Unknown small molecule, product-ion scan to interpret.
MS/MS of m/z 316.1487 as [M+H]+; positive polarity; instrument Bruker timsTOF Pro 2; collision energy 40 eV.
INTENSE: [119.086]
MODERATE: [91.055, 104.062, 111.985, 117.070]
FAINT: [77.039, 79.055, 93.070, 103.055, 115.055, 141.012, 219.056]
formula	C17H21N3OS
smiles	CCc1ccc(CN(C(=O)c2csc(CN)n2)C2CC2)cc1
